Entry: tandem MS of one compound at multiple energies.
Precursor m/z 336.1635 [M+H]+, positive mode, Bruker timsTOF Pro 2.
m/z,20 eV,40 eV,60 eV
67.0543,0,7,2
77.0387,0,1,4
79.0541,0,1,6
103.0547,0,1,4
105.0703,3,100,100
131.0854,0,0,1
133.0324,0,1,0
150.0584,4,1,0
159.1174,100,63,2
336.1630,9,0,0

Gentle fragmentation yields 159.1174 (C12H15+) as the main ion, while stronger fragmentation makes 105.0703 (C8H9+) the main ion.
Which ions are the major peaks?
159.1174 C12H15+, 105.0703 C8H9+
From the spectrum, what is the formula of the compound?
C18H25NO3S
Write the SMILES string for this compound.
Cc1cccc(C2(C(=O)NCC3CCS(=O)(=O)C3)CCCC2)c1
Which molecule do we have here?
N-[(1,1-dioxo-1lambda6-thiolan-3-yl)methyl]-1-(3-methylphenyl)cyclopentane-1-carboxamide
